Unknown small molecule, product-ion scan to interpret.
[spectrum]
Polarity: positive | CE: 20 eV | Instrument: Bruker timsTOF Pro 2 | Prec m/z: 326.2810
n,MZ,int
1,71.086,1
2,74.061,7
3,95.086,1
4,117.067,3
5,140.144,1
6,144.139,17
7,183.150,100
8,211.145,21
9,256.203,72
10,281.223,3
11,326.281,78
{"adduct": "[M+H]+", "formula": "C18H35N3O2", "smiles": "CCC(C)(C)OC1CN(C(=O)NC2CCC(CN(C)C)CC2)C1"}
